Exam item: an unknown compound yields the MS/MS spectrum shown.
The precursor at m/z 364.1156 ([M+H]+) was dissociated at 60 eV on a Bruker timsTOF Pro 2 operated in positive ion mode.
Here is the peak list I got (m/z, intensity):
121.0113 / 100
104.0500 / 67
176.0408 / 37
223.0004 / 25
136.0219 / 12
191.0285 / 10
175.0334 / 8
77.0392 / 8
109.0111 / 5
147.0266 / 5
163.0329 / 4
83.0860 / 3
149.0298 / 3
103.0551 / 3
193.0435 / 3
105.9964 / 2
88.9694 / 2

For [M+H]+ the neutral molecule weighs 364.1156 - 1.0073 = 363.1083.
Searched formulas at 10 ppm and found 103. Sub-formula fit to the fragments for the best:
C14H22FN3O3S2 -0.9 ppm, 100%
C15H15F2N7S +1.5 ppm, 99%
C12H16F3N7OS -1.6 ppm, 99%
C17H21N3O2S2 +2.2 ppm, 100%
C15H26NO3PS2 -2.3 ppm, 100%
NOTE: C17H21N3O2S2 and C14H22FN3O3S2 tie on coverage -> reporting C17H21N3O2S2 (+2.2 ppm, RDBE 9)
Interpretation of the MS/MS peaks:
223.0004 C9H7N2OS2+, loss of C8H15NO
176.0408 C9H8N2S+, loss of C8H14NO2S
175.0334 C9H7N2S+, loss of C8H15NO2S
163.0329 C8H7N2S+, loss of C9H15NO2S
136.0219 C7H6NS+, loss of C10H16N2O2S
83.0860 C6H11+, loss of C11H11N3O2S2
77.0392 C6H5+, loss of C11H17N3O2S2; phenyl
Annotated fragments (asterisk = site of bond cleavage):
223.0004 *S(=O)Cc1nnc(-c2ccccc2)s1
176.0408 *Cc1nnc(-c2ccccc2)s1
175.0334 *Cc1nnc(-c2ccccc2)s1
163.0329 *c1nnc(-c2ccccc2)s1
All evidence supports C17H21N3O2S2 with the connectivity O=C(CS(=O)Cc1nnc(-c2ccccc2)s1)NC1CCCCC1.
